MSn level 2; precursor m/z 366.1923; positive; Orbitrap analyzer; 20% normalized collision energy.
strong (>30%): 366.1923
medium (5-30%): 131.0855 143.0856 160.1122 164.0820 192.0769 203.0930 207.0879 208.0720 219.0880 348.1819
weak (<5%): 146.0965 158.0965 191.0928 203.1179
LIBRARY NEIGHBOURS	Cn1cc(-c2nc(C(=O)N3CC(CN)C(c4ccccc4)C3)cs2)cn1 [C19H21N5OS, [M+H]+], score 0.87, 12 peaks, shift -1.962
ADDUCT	[M+H]+
CANDIDATE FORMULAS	C20H23N5O2 (-0.4 ppm), C11H25FN9O2P (-0.7 ppm), C12H27N7O4S (+1.4 ppm), C15H26F3N5S (-3.0 ppm), C17H24FN5O3 (-3.5 ppm); 20 CHNOPSFCl formulas within 5 ppm
FORMULA	C20H23N5O2
FRAGMENTS	207.0879 C9H11N4O2+; 160.1122 C11H14N+; 131.0855 C10H11+
GROUPS	amide, primary amine, benzene ring, pyrrolidine, pyrazole
SMILES	Cc1oc(-c2cnn(C)c2)nc1C(=O)N1CC(CN)C(c2ccccc2)C1
